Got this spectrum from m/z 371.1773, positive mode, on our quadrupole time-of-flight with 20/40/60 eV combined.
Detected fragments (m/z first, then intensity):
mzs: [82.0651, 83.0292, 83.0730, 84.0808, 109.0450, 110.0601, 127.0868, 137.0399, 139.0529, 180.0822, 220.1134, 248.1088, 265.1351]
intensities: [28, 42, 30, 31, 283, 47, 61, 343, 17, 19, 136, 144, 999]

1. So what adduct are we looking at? [M+H]+
2. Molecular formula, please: C21H23FN2O3
3. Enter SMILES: NC(=O)C1CCCN(Cc2cc(F)cc3c2OC(c2ccccc2)OC3)C1
